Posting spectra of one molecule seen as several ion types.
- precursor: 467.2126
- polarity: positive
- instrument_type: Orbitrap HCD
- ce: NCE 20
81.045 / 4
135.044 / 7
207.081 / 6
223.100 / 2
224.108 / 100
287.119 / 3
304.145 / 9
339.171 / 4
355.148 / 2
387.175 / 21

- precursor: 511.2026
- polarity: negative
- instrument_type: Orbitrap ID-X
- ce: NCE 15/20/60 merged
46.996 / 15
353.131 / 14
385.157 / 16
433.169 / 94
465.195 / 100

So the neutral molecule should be 466.2053 from 467.2126 as [M+H]+; 466.2044 from 511.2026 as [M+HCOO]-.
Elemental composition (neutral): C25H30N4O3S
Dominant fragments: from the [M+H]+ precursor, 387.175 C21H27N2O3S+; 339.171 C20H23N2O3+; 304.145 C19H18N3O+; 224.108 C15H14NO+; 207.081 C15H11O+
Predicted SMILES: N(Cc1ccc(C(=O)NC(CCSC)C(=O)OC)c(-c2ccccc2C)c1)Cc1cnc[nH]1
